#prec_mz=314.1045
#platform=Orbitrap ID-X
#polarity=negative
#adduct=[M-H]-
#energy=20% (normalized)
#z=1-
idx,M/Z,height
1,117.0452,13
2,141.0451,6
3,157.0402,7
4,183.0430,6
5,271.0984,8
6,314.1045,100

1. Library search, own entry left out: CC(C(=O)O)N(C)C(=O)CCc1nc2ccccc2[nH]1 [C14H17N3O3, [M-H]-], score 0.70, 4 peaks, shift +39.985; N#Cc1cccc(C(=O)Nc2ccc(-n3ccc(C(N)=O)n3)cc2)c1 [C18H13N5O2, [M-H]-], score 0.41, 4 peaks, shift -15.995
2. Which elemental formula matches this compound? C18H13N5O
3. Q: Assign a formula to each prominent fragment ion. 183.0430 C10H5N3O-; 117.0452 C7H5N2-
4. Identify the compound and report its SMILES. c1cc(-c2nc(Cn3cnc4ccccc43)no2)c2[nH]ccc2c1
